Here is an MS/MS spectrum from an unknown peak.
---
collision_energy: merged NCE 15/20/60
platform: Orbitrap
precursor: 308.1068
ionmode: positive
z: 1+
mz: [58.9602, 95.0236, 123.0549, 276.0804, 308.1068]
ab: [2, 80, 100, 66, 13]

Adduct [M+H]+ -> M = 308.1068 - 1.0073 = 307.0995 Da
Accurate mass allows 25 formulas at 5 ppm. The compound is C14H17N3O3S (+1.5 ppm, 8 rings plus double bonds).
The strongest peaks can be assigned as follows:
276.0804 C13H14N3O2S+, loss of methanol (CH4O)
123.0549 C6H7N2O+, loss of C8H11NO2S
95.0236 C4H3N2O+, loss of C10H15NO2S
For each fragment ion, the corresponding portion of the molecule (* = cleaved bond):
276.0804 *C(=O)c1c(NC(=O)c2cnn(CC)c2)sc(C)c1C
123.0549 *C(=O)c1cnn(CC)c1
95.0236 *C(=O)c1cnn(*)c1
Verdict: methyl 2-{[(1-ethyl-1H-pyrazol-4-yl)carbonyl]amino}-4,5-dimethyl-3-thiophenecarboxylate, formula C14H17N3O3S, SMILES CCn1cc(C(=O)Nc2sc(C)c(C)c2C(=O)OC)cn1.
